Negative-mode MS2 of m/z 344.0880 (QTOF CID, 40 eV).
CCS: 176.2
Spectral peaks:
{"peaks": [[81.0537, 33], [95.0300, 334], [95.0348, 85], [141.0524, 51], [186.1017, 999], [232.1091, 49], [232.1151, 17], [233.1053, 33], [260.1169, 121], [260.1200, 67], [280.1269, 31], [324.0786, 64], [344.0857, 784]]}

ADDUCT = [M-H]-
NEUTRAL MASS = 345.0947
PRECURSOR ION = C17H15FN3O2S-
FRAGMENTS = 324.0786 C17H14N3O2S-, 186.1017 C11H12N3-, 95.0300 C6H4F-
NEUTRAL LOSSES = FH (hydrogen fluoride) to 324.0786
FORMULA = C17H16FN3O2S
RDBE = 11
GROUPS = aniline nitrogen; sulfonamide; benzene ring; pyrazole; aryl fluoride
SMILES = Cc1cc(C)n(-c2ccccc2NS(=O)(=O)c2ccccc2F)n1
NAME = N-[2-(3,5-dimethyl-1H-pyrazol-1-yl)phenyl]-2-fluorobenzene-1-sulfonamide
